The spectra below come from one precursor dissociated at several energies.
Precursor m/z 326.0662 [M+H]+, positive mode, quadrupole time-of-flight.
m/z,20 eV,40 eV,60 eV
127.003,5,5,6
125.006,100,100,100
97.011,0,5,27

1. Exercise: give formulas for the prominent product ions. 125.006 C6H5OS+; 97.011 C5H5S+
2. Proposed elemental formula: C15H13F2NO3S
3. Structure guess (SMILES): COC(=O)C(NC(=O)c1sccc1C)c1cc(F)ccc1F
